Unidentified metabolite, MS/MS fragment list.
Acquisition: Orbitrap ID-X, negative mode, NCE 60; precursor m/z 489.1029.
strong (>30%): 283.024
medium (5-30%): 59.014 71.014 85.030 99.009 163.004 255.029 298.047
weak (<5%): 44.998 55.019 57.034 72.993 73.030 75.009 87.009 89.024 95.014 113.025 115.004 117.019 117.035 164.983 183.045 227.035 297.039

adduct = [M-H]-
diagnostic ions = 113.025 = hexuronic-acid or hexose ring fragment; 59.014 = acetate or sugar cross-ring ion
formula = C23H22O12
name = Comanthoside B
smiles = OC1C(C(=O)O)OC(Oc2cc3oc(-c4ccc(OC)cc4)cc(=O)c3c(O)c2OC)C(O)C1O
reported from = Comanthosphace japonica
